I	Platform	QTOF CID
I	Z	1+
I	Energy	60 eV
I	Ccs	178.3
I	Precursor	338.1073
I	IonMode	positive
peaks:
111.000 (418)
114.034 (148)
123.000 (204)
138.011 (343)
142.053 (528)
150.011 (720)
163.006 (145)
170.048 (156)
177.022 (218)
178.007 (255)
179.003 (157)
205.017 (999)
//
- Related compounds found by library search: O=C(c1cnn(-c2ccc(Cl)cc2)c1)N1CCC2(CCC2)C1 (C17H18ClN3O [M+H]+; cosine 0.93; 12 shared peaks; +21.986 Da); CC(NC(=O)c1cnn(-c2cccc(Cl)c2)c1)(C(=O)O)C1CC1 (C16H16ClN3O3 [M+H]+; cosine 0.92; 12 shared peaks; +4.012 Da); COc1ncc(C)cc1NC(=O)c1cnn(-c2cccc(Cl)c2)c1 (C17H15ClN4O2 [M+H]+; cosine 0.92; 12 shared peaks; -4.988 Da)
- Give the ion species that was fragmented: [M+H]+
- What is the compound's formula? C16H17ClFN3O2
- Please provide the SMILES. c1cc(-n2cc(C(=O)N3CCCC(F)(CO)C3)cn2)ccc1Cl
